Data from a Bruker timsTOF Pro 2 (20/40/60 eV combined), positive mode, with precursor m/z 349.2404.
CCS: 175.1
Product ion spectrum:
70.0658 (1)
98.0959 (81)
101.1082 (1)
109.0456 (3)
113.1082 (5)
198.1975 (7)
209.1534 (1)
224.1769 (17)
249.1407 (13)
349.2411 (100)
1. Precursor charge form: [M+H]+
2. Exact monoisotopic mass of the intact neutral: 348.2325
3. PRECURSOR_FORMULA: C19H30FN4O+
4. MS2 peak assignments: 249.1407 C14H18FN2O+, 224.1769 C12H22N3O+, 198.1975 C11H24N3+, 113.1082 C6H13N2+, 98.0959 C6H12N+
5. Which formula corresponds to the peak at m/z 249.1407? C14H18FN2O+
6. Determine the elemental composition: C19H29FN4O
7. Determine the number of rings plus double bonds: 7
8. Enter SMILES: CN1CCN(CC2CCN(C(=O)NCc3cccc(F)c3)CC2)CC1
9. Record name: N-[(3-fluorophenyl)methyl]-4-[(4-methylpiperazin-1-yl)methyl]piperidine-1-carboxamide
